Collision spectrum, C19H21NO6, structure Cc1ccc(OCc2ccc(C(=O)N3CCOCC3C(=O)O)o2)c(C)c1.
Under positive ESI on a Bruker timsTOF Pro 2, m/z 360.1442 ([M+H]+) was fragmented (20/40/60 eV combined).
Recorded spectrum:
86.0601 39
97.0283 25
105.0682 29
124.0855 16
125.0074 28
159.0792 19
159.1187 37
173.0972 48
192.0664 23
193.0735 19
201.0908 36
210.0786 69
238.0699 100
239.0815 19
CCS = 265.5
